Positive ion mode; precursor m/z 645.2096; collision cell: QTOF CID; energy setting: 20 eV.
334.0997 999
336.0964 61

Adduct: [2M+Na]+
Formula: C14H18FN3O2S
Precursor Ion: C28H36F2N6NaO4S2+
